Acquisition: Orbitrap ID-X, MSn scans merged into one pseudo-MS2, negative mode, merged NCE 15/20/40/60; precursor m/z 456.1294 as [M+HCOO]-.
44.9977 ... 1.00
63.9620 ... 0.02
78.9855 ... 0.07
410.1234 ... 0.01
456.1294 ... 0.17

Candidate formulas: C19H21F3N3O2P (-2.8 ppm), C17H24F3NO5S (-3.7 ppm), C16H27Cl2N3O5 (-3.8 ppm), C14H27FN5O2PS2 (-3.9 ppm), C23H17N5O3 (-4.7 ppm); 86 CHNOPSFCl formulas within 5 ppm. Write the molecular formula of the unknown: C17H24F3NO5S. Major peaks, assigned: 78.9855 CH3O2S-. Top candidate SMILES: O(CCCC(F)(F)F)c1ccc2c(c1)C(N(C)S(C)(=O)=O)C(O)C(C)(C)O2.
